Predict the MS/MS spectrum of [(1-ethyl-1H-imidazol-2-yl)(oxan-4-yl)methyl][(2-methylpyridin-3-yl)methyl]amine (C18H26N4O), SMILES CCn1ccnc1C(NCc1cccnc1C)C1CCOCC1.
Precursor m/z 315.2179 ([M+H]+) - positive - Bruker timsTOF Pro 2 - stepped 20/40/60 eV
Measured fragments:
peak_list <- data.frame(mz = c(97.076, 106.065, 135.092, 161.108, 163.123, 175.123, 193.134, 219.150),
  intensity = c(314, 186, 100, 85, 541, 113, 1000, 102),
  assignment = c("C5H9N2+", "C7H8N+", "C8H11N2+", "C10H13N2+", "C10H15N2+", "C11H15N2+", "C11H17N2O+", "C13H19N2O+"))
